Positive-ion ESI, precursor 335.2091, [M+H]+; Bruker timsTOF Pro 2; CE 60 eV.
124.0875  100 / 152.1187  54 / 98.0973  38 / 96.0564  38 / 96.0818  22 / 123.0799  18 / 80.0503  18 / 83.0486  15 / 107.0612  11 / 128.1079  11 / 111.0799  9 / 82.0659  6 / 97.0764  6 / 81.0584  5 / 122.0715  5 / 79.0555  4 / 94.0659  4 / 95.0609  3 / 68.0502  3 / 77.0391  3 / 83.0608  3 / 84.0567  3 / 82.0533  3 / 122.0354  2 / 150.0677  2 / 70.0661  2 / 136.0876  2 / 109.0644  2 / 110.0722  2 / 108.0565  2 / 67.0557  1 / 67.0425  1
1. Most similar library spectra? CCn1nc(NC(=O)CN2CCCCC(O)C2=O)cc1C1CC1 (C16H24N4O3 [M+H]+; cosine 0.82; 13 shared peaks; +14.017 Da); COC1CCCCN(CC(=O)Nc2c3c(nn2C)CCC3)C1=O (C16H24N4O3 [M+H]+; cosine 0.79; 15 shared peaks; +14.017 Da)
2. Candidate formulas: C17H26N4O3 (+4.0 ppm), C15H28F2N4S (+4.6 ppm), C12H27ClN8O (+6.5 ppm); 20 CHNOPSFCl formulas within 10 ppm
3. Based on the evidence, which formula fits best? C17H26N4O3
4. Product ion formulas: 152.1187 C8H14N3+, 124.0875 C6H10N3+, 98.0973 C6H12N+
5. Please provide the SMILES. O=C(CN1CCCCC(OC)C1=O)Nc1cc(C2CC2)n(CC)n1
